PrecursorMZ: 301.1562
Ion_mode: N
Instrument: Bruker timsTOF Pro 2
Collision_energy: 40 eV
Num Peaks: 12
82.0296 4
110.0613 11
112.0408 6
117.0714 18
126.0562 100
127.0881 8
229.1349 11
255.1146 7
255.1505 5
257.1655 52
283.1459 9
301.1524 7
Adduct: [M-H]-
Precursor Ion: C17H21N2O3-
Formula: C17H22N2O3
Groups: carboxylic acid, amide, tertiary amine, benzene ring, pyrrolidine
Smiles: C1CCN(CC(=O)NCC2(c3ccccc3)CC2)C1C(=O)O
